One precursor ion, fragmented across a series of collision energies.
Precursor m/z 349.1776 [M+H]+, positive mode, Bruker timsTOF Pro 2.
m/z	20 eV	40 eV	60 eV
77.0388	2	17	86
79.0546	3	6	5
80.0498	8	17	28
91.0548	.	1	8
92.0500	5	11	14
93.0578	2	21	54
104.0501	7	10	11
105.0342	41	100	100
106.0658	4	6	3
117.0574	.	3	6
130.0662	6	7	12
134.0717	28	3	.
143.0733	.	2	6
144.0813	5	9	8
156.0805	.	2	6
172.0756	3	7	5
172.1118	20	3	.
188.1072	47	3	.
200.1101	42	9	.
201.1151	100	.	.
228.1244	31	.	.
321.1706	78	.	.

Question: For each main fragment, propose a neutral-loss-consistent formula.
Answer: 228.1244 C12H14N5+; 188.1072 C12H14NO+; 172.1118 C12H14N+; 134.0717 C7H8N3+; 130.0662 C9H8N+; 105.0342 C7H5O+; 104.0501 C7H6N+; 93.0578 C6H7N+
Question: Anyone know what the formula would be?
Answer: C19H20N6O
Question: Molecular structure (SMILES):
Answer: O=C(NC1(c2nnn(Cc3ccncc3)n2)CCCC1)c1ccccc1
Question: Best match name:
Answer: N-(1-{2-[(pyridin-4-yl)methyl]-2H-1,2,3,4-tetrazol-5-yl}cyclopentyl)benzamide
